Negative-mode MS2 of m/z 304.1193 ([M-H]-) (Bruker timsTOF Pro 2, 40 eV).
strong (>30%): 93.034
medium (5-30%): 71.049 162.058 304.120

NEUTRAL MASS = 305.1263
PRECURSOR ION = C16H18NO5-
FRAGMENTS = 162.058 C9H8NO2-; 93.034 C6H5O-; 71.049 C4H7O-
FORMULA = C16H19NO5
SMILES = O=C(O)C1CN(C(=O)c2ccccc2OCC2CC2)CCO1
